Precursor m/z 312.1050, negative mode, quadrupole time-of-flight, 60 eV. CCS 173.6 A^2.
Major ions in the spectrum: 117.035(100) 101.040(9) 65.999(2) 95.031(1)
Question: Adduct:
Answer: [M-H]-
Question: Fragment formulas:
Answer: 117.035 C8H5O-; 101.040 C8H5-
Question: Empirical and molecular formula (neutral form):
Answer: C18H16FNO3
Question: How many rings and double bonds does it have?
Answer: 11
Question: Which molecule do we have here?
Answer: N-[2-(4-fluorophenyl)-3-hydroxypropyl]-1-benzofuran-3-carboxamide
Question: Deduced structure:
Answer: O=C(NCC(CO)c1ccc(F)cc1)c1coc2ccccc12
